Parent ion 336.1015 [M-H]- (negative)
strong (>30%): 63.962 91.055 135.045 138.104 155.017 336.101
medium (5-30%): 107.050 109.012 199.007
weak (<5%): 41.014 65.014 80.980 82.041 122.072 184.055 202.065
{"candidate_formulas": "C13H21FNO6P (-0.8 ppm), C15H19N3O4S (-2.5 ppm), C11H12F5N7 (+4.0 ppm), C15H16FN3O5 (+4.1 ppm); 35 CHNOPSFCl formulas within 5 ppm", "formula": "C15H19N3O4S", "fragments": "155.017 C7H7O2S-; 138.104 C7H12N3-; 135.045 C8H7O2-; 91.055 C7H7-; 63.962 O2S-", "smiles": "Cc1ccc(S(=O)(=O)Nc2cc(C(C)(C)C)[nH]n2)cc1C(=O)O", "name": "5-[(3-tert-butyl-1H-pyrazol-5-yl)sulfamoyl]-2-methylbenzoic acid", "instrument": "Orbitrap ID-X, MSn scans merged into one pseudo-MS2", "collision_energy": "stepped or merged NCE 20/30/40/60"}
